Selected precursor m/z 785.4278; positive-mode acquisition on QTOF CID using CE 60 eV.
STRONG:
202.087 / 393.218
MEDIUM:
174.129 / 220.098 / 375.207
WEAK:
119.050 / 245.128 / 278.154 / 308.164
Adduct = [2M+H]+
Neutral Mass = 392.2100
Formula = C24H28N2O3
Fragments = 393.218 C24H29N2O3+; 375.207 C24H27N2O2+; 202.087 C12H12NO2+; 174.129 C12H16N+; 119.050 C8H7O+
Smiles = C1CCC(=O)N1Cc1cccc(C(=O)N2CCC(c3ccccc3)C(CO)C2)c1
